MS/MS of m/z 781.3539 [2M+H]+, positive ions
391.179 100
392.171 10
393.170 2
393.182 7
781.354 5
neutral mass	390.1726
formula	C19H26N4O3S
precursor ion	C38H53N8O6S2+
instrument	Bruker timsTOF Pro 2
collision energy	20 eV
ccs	262.7
